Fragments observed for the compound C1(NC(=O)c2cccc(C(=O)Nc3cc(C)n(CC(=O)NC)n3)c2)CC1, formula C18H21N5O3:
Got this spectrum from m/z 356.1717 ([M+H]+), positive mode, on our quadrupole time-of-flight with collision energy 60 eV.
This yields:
ion 104.0263: 0.50
ion 106.0656: 0.58
ion 115.0548: 1.00
ion 132.0449: 0.91
ion 133.0290: 0.54
ion 136.0510: 0.96
ion 149.0240: 0.52
ion 162.0557: 0.44
